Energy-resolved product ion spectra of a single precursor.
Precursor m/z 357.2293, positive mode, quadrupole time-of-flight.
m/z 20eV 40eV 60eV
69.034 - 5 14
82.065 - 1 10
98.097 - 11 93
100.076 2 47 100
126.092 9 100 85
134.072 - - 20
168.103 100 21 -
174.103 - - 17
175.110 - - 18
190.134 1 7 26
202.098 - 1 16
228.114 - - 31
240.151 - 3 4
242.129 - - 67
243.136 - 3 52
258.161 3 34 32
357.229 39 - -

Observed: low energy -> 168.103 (C9H14NO2+) base peak; high energy -> 100.076 (C5H10NO+) base peak.
{"adduct": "[M+H]+", "fragments": "258.161 C15H20N3O+; 242.129 C14H16N3O+; 228.114 C13H14N3O+; 202.098 C11H12N3O+; 190.134 C11H16N3+; 174.103 C10H12N3+; 168.103 C9H14NO2+; 134.072 C7H8N3+", "formula": "C20H28N4O2", "smiles": "CC(CC(=O)Nc1ccc2[nH]c(C(C)(C)C)nc2c1)N1CCCCC1=O", "name": "N-(2-tert-butyl-1H-1,3-benzodiazol-5-yl)-3-(2-oxopiperidin-1-yl)butanamide"}
